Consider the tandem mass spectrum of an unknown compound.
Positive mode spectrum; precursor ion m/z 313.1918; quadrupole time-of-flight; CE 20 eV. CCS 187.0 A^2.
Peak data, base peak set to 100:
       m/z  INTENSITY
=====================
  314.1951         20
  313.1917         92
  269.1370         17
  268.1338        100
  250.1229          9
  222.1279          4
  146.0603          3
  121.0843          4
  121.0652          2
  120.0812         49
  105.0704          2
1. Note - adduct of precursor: [M+H]+
2. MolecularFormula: C19H24N2O2
3. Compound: N-{4-[2-(dimethylamino)ethyl]phenyl}-3-hydroxy-2-phenylpropanamide
4. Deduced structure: CN(C)CCc1ccc(NC(=O)C(CO)c2ccccc2)cc1
